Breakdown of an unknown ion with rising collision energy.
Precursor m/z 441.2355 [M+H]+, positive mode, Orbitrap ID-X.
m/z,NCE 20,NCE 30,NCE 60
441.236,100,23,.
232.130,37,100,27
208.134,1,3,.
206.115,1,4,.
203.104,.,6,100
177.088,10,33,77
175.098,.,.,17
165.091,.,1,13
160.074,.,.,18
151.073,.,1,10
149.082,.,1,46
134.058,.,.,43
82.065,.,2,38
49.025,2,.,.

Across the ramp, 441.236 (C21H29N8O3+) is the base peak at the low end and 203.104 (C9H11N6+) at the high end.
FORMULA: C21H28N8O3
SMILES: COc1ccc(CCNC(=O)CN2CCN(c3ncnc4c3nnn4C)CC2)cc1OC
